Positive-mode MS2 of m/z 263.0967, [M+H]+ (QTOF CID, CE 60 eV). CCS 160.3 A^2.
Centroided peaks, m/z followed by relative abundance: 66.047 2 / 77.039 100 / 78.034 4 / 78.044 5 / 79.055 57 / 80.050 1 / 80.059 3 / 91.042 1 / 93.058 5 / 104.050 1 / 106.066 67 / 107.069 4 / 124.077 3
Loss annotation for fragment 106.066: C5H7N3OS. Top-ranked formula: C12H14N4OS. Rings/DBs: 8. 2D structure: c1(C(=O)Nc2nnc(CC)s2)cc(CC)ccn1.
